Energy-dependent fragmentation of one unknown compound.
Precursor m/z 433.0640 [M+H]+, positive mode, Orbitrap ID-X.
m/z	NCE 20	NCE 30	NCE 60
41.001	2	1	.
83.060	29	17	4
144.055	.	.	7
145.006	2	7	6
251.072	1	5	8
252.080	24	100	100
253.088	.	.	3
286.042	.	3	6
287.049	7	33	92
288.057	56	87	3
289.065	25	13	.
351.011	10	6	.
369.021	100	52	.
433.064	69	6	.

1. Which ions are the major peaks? 351.011 C14H9ClFN4O2S+, 289.065 C14H11ClFN4+, 287.049 C14H9ClFN4+, 83.060 C4H7N2+
2. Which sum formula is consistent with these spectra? C18H14ClFN6O2S
3. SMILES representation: Cn1cc(S(=O)(=O)Nc2nc3ccccc3nc2Nc2ccc(F)c(Cl)c2)cn1
